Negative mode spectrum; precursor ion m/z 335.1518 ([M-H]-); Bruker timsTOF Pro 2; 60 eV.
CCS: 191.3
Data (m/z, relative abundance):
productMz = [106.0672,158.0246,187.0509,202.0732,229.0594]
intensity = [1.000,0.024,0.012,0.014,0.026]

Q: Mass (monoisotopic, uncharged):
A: 336.1586
Q: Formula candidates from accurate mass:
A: C19H20N4O2 (+1.3 ppm), C9H21FN10OS (-4.1 ppm), C13H22F2N4O4 (-5.5 ppm), C19H25FO2S (+9.4 ppm); 45 CHNOPSFCl formulas within 10 ppm
Q: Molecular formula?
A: C19H20N4O2
Q: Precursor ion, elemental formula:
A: C19H19N4O2-
Q: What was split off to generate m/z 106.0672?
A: C12H11N3O2
Q: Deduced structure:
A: COc1cccc(-c2cc(NC(=O)Cc3ccncc3C)n(C)n2)c1
